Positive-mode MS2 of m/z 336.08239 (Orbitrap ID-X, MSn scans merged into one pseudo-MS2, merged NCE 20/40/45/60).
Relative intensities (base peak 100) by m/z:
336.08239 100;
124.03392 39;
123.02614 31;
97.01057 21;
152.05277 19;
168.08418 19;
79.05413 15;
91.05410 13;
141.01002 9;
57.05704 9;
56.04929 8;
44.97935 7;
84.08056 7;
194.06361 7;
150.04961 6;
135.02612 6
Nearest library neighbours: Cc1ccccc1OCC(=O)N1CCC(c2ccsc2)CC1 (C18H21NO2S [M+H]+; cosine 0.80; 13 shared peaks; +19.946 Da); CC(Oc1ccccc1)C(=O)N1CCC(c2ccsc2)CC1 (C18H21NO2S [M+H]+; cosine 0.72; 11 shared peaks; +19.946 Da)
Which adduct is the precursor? [M+H]+
Deduce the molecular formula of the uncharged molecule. C17H18ClNO2S
Precursor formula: C17H19ClNO2S+
Write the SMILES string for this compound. O=C(COc1ccc(Cl)cc1)N1CCC(c2ccsc2)CC1
